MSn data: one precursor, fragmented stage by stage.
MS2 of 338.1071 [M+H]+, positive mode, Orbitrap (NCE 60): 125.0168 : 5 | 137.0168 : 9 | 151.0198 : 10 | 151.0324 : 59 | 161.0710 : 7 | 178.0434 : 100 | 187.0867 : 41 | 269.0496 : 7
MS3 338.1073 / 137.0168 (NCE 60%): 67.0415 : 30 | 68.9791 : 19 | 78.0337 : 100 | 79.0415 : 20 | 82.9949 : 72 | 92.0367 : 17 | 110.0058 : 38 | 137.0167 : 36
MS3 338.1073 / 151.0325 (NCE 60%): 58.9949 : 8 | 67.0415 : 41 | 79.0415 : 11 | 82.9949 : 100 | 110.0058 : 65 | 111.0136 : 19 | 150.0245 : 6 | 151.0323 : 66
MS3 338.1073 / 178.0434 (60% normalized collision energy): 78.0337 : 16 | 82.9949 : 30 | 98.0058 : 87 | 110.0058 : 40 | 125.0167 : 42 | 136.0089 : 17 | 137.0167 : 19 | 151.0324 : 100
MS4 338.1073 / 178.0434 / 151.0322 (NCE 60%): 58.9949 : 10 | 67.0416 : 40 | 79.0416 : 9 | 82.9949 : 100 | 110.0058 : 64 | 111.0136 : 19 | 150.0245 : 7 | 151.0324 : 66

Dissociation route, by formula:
C17H16N5OS+, minus C11H11N3O gives C6H5N2S+
C17H16N5OS+, minus C9H8N2O gives C8H8N3S+, minus CHN gives C7H7N2S+
{"formula": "C17H15N5OS", "smiles": "c1ccc2oc(N3CCN(c4nc5cnccc5s4)CC3)nc2c1"}
